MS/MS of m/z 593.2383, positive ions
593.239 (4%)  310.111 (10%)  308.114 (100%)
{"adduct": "[2M+Na]+", "neutral_mass": "285.1244", "formula": "C13H20ClN3O2", "instrument": "Bruker timsTOF Pro 2", "collision_energy": "20/40/60 eV combined", "ccs": "241.2"}
